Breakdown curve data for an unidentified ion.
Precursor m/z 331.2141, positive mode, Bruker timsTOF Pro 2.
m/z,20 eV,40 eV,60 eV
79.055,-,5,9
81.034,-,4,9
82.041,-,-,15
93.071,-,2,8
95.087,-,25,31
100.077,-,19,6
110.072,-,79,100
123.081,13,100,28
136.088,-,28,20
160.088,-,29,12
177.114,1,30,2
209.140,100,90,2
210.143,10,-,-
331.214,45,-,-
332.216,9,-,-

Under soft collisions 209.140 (C10H17N4O+) leads; under hard collisions 110.072 (C5H8N3+) leads.
adduct	[M+H]+
formula	C18H26N4O2
smiles	COC1CC(c2nc(C3CC3)n[nH]2)N(C(=O)C=C2CCCCC2)C1
